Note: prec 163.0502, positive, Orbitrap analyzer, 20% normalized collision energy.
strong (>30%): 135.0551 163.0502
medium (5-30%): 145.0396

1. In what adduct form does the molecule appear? [M+H]+
2. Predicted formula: C8H6N2O2
3. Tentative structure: c1(C(=O)O)ccc2cc[nH]c2n1
